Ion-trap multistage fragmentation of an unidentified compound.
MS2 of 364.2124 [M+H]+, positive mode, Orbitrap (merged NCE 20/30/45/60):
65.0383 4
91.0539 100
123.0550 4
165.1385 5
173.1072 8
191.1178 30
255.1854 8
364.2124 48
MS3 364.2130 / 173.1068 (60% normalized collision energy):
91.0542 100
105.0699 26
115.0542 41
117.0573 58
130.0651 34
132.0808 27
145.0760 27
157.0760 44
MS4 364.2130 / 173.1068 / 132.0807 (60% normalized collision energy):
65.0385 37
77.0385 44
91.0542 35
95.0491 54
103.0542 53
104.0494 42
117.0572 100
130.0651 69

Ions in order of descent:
C21H26N5O+, minus C10H13N3O gives C11H13N2+, minus C2H3N gives C9H10N+
Give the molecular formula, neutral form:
C21H25N5O
SMILES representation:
Cn1cc(C(=O)Nc2cnn(Cc3ccccc3)c2)c(C2CCCCC2)n1
Substance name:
N-(1-benzyl-1H-pyrazol-4-yl)-3-cyclohexyl-1-methyl-1H-pyrazole-4-carboxamide
